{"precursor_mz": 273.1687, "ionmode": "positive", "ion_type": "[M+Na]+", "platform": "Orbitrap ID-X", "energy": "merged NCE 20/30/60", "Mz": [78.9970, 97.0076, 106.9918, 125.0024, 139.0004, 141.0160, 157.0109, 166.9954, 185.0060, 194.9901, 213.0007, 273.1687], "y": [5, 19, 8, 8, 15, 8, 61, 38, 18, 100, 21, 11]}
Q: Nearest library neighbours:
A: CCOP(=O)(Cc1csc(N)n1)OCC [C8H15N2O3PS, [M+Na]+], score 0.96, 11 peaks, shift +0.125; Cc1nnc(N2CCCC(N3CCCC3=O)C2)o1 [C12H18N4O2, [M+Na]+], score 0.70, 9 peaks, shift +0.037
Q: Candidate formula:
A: C13H22N4O
Q: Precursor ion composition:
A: C13H22N4NaO+
Q: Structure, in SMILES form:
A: CCN(C(=O)Nc1c(C)nn(CC)c1C)C1CC1
Q: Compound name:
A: 3-cyclopropyl-3-ethyl-1-(1-ethyl-3,5-dimethyl-1H-pyrazol-4-yl)urea
